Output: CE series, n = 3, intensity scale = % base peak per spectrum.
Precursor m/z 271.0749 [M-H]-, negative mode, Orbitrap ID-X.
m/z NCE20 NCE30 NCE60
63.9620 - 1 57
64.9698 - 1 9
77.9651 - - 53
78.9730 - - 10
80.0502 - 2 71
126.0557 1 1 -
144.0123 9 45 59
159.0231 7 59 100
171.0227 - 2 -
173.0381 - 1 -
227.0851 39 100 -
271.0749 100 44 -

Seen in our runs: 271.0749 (C11H15N2O4S-) tops the low-energy scan, 159.0231 (C5H7N2O2S-) tops the high-energy scan.
Peak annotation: 227.0851 C10H15N2O2S-; 159.0231 C5H7N2O2S-; 144.0123 C5H6NO2S-; 80.0502 C5H6N-; 77.9651 NO2S-; 63.9620 O2S-
Anyone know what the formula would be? C11H16N2O4S
Molecular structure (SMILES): Cn1ccc(S(=O)(=O)N2CCC(C(=O)O)CC2)c1
